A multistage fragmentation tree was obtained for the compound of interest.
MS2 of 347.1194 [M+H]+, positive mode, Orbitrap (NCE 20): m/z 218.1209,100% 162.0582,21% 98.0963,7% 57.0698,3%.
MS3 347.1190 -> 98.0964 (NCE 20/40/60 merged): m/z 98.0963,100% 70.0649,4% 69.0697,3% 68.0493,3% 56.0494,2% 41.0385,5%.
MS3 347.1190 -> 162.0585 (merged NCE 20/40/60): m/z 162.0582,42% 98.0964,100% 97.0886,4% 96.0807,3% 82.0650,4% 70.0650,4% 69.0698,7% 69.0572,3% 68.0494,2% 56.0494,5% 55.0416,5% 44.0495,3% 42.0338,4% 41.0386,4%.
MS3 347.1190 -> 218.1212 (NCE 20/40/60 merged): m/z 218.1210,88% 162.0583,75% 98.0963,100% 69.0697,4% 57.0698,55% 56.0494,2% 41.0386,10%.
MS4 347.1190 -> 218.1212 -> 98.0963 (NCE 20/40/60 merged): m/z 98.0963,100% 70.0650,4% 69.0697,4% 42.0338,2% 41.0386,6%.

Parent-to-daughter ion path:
C15H24ClN2O3S+ -(C9H12ClNO3S)-> C6H12N+
C15H24ClN2O3S+ -(C9H12ClNO)-> C6H12NO2S+
C15H24ClN2O3S+ -(C5H4ClNO)-> C10H20NO2S+ -(C4H8O2S)-> C6H12N+
Formula: C15H23ClN2O3S
Smiles: CC(C)CS(=O)(=O)N1CCC(COc2ccncc2Cl)CC1
Name: 3-chloro-4-{[1-(2-methylpropanesulfonyl)piperidin-4-yl]methoxy}pyridine
